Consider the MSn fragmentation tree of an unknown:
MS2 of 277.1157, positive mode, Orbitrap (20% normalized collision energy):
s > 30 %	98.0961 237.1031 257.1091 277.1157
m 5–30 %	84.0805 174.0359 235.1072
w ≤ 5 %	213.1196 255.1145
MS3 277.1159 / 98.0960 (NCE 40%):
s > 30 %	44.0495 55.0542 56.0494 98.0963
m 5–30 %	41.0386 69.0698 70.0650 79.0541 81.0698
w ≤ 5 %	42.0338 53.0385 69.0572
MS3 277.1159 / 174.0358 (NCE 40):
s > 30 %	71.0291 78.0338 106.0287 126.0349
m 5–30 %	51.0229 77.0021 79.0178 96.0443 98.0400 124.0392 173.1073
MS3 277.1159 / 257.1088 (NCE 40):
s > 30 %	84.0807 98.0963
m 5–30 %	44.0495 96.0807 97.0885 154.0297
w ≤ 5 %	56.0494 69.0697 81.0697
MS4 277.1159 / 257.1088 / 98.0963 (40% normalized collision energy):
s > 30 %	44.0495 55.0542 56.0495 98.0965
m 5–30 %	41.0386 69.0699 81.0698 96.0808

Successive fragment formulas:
C12H16F3N2O2+, minus C6H4F3NO2 gives C6H12N+
C12H16F3N2O2+, minus C5H10FN gives C7H6F2NO2+
C12H16F3N2O2+, minus FH gives C12H15F2N2O2+, minus C6H3F2NO2 gives C6H12N+
- Anyone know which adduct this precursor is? [M+H]+
- Molecular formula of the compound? C12H15F3N2O2
- Translate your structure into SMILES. c1(C(F)(F)F)cn(CC2CCCCN2)cc1C(=O)O
